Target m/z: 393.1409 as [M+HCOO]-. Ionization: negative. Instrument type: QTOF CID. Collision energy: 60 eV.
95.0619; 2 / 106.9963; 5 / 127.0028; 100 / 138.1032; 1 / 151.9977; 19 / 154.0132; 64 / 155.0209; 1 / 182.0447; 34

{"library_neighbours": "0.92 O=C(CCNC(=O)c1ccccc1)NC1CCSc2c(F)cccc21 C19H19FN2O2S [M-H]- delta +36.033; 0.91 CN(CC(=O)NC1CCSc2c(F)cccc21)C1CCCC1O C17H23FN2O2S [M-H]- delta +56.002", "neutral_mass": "348.1420", "candidate_formulas": "C11H20F4N4O4 (+1.8 ppm), C17H21FN4OS (+2.0 ppm), C22H21ClN2 (+9.7 ppm); 69 CHNOPSFCl formulas within 10 ppm", "formula": "C17H21FN4OS", "fragments": "182.0447 C9H9FNS-, 154.0132 C7H5FNS-, 151.9977 C7H3FNS-, 127.0028 C6H4FS-, 106.9963 C6H3S-", "smiles": "Cc1[nH]ncc1CCCNC(=O)NC1CCSc2c(F)cccc21"}
